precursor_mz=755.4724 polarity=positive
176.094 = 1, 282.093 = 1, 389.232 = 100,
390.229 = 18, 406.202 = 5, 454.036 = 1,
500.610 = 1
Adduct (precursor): [2M+Na]+. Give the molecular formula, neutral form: C22H30N4O. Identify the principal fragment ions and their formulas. 389.232 C22H30N4NaO+. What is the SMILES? CCn1ccc(CN(C)C(=O)C2C3CCC2(c2ccnn2C2CCC2)C3)c1. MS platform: Bruker timsTOF Pro 2. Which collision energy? 60 eV. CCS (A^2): 272.0.
